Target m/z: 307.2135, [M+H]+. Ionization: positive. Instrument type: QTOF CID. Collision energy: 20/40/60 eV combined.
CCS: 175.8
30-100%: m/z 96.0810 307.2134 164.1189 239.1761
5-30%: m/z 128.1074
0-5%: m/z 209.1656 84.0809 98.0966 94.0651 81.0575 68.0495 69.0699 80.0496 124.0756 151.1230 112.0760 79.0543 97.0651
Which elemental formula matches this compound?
C16H26N4O2
What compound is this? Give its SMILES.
CC1CN(C(=O)CN2CCCC2Cn2cccn2)CC(C)O1
So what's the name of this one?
1-(2,6-dimethylmorpholin-4-yl)-2-{2-[(1H-pyrazol-1-yl)methyl]pyrrolidin-1-yl}ethan-1-one
